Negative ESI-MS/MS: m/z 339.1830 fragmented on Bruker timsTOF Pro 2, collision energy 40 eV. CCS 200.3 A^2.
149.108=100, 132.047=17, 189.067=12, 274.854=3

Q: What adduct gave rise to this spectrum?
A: [M-H]-
Q: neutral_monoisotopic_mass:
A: 340.1899
Q: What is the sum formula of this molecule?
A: C19H24N4O2
Q: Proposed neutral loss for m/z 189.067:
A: C9H14N2
Q: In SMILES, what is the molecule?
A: CNC(=O)c1cccc(NC(=O)c2cnn(C3CCCCC3)c2)c1C
